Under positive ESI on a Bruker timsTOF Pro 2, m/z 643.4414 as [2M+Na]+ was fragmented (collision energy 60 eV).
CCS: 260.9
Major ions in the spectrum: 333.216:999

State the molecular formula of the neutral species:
C17H30N2O3
Give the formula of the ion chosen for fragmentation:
C34H60N4NaO6+
